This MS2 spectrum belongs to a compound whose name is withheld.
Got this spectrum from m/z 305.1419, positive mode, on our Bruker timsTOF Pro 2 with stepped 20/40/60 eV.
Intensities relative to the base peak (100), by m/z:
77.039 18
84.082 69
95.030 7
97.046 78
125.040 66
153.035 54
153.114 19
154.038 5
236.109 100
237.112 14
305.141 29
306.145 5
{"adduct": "[M+H]+", "formula": "C15H17FN4O2", "smiles": "O=C(O)C(c1ccc(F)cc1)N1CCCC(n2cncn2)C1", "name": "2-(4-fluorophenyl)-2-[3-(1H-1,2,4-triazol-1-yl)piperidin-1-yl]acetic acid"}
